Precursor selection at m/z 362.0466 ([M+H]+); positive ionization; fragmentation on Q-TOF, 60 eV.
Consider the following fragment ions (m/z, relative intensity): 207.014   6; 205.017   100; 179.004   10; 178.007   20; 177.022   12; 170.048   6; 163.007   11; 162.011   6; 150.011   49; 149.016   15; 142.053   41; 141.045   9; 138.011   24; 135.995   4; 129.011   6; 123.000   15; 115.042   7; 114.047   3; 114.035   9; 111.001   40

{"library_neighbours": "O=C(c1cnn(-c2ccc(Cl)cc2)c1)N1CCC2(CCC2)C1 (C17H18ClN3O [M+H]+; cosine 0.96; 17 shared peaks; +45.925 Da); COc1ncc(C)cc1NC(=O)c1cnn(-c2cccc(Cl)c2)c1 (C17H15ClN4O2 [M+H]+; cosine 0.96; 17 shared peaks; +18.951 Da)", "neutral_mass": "361.0385", "formula": "C17H13Cl2N3O2", "fragments": "205.017 C10H6ClN2O+, 177.022 C9H6ClN2+, 162.011 C9H5ClN+, 142.053 C9H6N2+, 141.045 C9H5N2+, 138.011 C7H5ClN+, 123.000 C7H4Cl+, 111.001 C6H4Cl+", "smiles": "COc1ccc(Cl)c(NC(=O)c2cnn(-c3cccc(Cl)c3)c2)c1"}
